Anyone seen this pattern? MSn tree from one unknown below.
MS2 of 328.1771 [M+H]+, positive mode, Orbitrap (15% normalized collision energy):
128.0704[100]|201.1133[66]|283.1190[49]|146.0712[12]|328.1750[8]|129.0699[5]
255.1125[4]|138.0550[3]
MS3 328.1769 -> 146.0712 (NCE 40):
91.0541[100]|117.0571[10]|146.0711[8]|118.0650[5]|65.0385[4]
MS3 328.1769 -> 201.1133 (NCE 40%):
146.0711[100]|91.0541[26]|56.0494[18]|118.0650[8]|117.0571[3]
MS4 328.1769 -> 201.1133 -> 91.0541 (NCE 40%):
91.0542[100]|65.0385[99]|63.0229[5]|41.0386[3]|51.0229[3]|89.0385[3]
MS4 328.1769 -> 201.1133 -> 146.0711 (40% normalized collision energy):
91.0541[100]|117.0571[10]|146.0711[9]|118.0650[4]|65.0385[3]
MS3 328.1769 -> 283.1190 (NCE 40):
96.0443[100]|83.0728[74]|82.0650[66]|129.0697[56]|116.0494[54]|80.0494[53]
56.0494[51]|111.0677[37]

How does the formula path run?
C17H22N5O2+ -(C9H14N2O2)-> C8H8N3+
C17H22N5O2+ -(C6H9NO2)-> C11H13N4+ -(C3H5N)-> C8H8N3+
C17H22N5O2+ -(C2H7N)-> C15H15N4O2+
Give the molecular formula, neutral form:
C17H21N5O2
SMILES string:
CCNC(=O)CCC(=O)N1CC(n2cc(-c3ccccc3)nn2)C1
